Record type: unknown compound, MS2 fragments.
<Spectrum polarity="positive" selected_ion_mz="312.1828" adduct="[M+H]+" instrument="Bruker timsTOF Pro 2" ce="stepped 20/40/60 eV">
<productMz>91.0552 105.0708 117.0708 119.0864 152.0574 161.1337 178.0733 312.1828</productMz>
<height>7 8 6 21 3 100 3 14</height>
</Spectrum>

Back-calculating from [M+H]+, 312.1828 - 1.0073 yields a neutral mass of 311.1755 Da.
Candidates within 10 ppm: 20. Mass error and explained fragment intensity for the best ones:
C14H22FN5O2 -0.7 ppm, 100%
C17H21N5O +2.9 ppm, 100%
C17H29NS2 +4.4 ppm, 100%
C16H25NO5 +7.2 ppm, 100%
C14H25N5OS -7.9 ppm, 100%
Peak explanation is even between C17H21N5O and C17H29NS2. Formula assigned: C17H21N5O (+2.9 ppm, RDBE 10).
MS2 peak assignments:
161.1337 C12H17+, loss of C5H5N5O
119.0864 C9H11+, loss of C8H11N5O
117.0708 C9H9+, loss of C8H13N5O
105.0708 C8H9+, loss of C9H13N5O
91.0552 C7H7+, loss of C10H15N5O; benzyl/tropylium
Formula C17H21N5O - structure CC(C)Cc1ccc(C(C)NC(=O)Cn2cnnc2C#N)cc1.
Caveat: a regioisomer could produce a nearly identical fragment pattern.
